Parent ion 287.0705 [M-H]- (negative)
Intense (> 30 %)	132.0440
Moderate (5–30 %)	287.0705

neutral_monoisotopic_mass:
288.0778
Molecular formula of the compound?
C14H13ClN4O
Compound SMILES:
COc1cc(CNc2cnc3[nH]ncc3c2)ccc1Cl
Instrument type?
Bruker timsTOF Pro 2
Energy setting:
stepped 20/40/60 eV
Collision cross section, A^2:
165.8
